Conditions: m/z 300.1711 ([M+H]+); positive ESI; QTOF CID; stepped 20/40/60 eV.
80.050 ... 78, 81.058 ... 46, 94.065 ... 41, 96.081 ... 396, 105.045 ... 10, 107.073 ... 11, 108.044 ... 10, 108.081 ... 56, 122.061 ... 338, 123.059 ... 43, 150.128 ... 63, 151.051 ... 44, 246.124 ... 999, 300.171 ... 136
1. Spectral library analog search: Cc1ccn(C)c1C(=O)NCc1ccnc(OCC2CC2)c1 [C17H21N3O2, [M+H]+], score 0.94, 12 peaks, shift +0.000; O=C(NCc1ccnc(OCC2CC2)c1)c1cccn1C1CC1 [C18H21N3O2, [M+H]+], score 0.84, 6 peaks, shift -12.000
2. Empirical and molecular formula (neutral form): C17H21N3O2
3. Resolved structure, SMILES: Cc1ccc(C(=O)NCc2ccnc(OCC3CC3)c2)n1C
